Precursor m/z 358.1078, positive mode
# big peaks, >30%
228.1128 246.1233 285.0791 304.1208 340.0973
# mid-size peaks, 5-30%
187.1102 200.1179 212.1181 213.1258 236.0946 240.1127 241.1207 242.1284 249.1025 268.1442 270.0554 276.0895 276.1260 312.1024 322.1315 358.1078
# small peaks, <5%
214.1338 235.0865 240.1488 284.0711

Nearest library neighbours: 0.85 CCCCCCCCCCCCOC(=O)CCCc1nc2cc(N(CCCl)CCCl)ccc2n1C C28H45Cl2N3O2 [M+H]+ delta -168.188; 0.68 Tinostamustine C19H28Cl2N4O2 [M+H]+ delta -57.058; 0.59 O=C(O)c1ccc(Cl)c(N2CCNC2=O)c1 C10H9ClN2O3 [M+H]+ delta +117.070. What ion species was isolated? [M+H]+. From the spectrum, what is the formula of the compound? C16H21Cl2N3O2. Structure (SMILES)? Cn1c(CCCC(=O)O)nc2cc(N(CCCl)CCCl)ccc21. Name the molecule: Bendamustine. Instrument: Orbitrap ID-X. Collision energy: NCE 45.
